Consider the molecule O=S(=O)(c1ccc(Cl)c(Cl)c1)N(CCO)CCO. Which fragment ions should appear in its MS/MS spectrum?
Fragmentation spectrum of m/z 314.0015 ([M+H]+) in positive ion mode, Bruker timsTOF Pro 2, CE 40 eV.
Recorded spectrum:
144.961:100[C6H3Cl2+] 172.968:33 108.984:10[C6H2Cl+] 86.060:8[C4H8NO+] 208.923:6[C6H3Cl2O2S+] 74.060:3[C3H8NO+]
